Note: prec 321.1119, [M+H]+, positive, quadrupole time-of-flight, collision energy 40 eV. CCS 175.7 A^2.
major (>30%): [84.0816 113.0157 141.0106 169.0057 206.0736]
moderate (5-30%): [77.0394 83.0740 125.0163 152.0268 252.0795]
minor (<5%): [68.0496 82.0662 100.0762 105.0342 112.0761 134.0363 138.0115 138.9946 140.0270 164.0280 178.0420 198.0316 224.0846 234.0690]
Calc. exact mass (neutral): 320.1040
Calculated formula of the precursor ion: C15H18ClN4O2+
Propose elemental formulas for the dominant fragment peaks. 141.0106 C7H6ClO+, 113.0157 C6H6Cl+, 84.0816 C5H10N+
What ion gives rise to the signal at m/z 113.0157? C6H6Cl+
Which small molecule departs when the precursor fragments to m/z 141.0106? C8H12N4O
Which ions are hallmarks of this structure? 125.0163 = chlorobenzyl; 84.0816 = tetrahydropyridinium (piperidine type); 77.0394 = phenyl
Predicted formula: C15H17ClN4O2
RDBE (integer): 9
Contained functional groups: carboxylic acid, tertiary amine, benzene ring, piperidine, aryl chloride
Give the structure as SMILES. O=C(O)C(c1cccc(Cl)c1)N1CCCC(n2cncn2)C1
Compound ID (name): 2-(3-chlorophenyl)-2-[3-(1H-1,2,4-triazol-1-yl)piperidin-1-yl]acetic acid
